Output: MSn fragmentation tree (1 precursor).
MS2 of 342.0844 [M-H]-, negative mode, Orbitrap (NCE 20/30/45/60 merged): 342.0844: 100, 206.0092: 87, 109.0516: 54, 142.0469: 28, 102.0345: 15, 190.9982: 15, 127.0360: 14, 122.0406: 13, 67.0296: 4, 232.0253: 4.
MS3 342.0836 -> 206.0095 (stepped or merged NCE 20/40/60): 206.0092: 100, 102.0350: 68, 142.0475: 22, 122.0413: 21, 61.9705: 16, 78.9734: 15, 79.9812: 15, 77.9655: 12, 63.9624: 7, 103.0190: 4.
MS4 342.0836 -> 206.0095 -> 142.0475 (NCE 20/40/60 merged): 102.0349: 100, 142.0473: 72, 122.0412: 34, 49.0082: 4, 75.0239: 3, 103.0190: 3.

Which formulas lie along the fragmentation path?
C13H14F2N5O2S- -(C6H8N4)-> C7H6F2NO2S-
What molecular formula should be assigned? C13H15F2N5O2S. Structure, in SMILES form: O=S(=O)(c1cccc(C(F)F)c1)N1CCN(c2ncn[nH]2)CC1.
